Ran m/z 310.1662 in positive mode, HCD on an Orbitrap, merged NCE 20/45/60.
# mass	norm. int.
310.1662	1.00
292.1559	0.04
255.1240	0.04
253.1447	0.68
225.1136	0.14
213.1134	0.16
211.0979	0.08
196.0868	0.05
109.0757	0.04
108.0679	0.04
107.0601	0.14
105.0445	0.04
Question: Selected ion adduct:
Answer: [M+H]+
Question: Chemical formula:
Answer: C17H19N5O
Question: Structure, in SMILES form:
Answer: CC1=NOC(CNc2nc(-c3cccnc3)nc3c2CCC3)C1
